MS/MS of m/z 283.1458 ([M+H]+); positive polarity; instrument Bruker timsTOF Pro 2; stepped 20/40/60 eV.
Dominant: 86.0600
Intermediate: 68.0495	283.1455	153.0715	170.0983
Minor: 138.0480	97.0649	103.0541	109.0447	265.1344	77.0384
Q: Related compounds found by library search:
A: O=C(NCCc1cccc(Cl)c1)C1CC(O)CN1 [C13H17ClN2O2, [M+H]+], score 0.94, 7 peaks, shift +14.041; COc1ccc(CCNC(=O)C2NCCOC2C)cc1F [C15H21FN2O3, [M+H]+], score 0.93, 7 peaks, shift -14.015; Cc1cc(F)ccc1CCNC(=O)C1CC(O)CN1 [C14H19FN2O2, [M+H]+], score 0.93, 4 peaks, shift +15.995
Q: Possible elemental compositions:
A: C14H19FN2O3 (+2.0 ppm), C14H22N2O2S (-5.9 ppm), C12H16F2N6 (-6.8 ppm), C22H18 (-8.2 ppm), C9H22N4O4S (+8.3 ppm); 24 CHNOPSFCl formulas within 10 ppm
Q: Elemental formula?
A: C14H19FN2O3
Q: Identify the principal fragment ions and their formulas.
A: 170.0983 C9H13FNO+; 153.0715 C9H10FO+; 138.0480 C8H7FO+; 86.0600 C4H8NO+; 68.0495 C4H6N+
Q: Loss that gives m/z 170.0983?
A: C5H7NO2
Q: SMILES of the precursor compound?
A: COc1ccc(CCNC(=O)C2CC(O)CN2)cc1F
